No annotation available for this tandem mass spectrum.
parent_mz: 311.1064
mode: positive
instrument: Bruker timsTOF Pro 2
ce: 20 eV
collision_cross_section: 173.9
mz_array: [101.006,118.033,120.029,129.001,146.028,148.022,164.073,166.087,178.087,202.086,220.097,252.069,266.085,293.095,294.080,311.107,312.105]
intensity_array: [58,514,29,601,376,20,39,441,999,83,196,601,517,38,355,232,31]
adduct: [M+H]+
neutral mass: 310.0987
precursor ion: C14H19N2O4S+
fragments: 294.080 C14H16NO4S+; 266.085 C13H16NO3S+; 252.069 C12H14NO3S+; 178.087 C10H12NO2+; 166.087 C9H12NO2+; 146.028 C5H8NO2S+; 129.001 C5H5O2S+; 118.033 C4H8NOS+
neutral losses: H3N (ammonia) to 294.080, CH3NO (formamide (or NH3 + CO)) to 266.085
formula: C14H18N2O4S
rdbe: 7
groups: amide; thioether; benzene ring
smiles: NC(=O)CSCCC(=O)Nc1ccc2c(c1)OCCCO2
